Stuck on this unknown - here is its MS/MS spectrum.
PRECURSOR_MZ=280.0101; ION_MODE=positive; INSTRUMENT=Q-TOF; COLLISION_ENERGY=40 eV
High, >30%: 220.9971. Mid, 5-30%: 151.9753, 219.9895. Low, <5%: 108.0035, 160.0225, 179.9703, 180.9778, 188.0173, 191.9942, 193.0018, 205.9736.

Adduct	[M+H]+
Precursor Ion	C12H10NO3S2+
Fragments	220.9971 C10H7NOS2+, 219.9895 C10H6NOS2+, 205.9736 C9H4NOS2+, 193.0018 C9H7NS2+, 191.9942 C9H6NS2+
Formula	C12H9NO3S2
Smiles	Cc1nc2c(cc(OCC(=O)O)c3ccsc32)s1
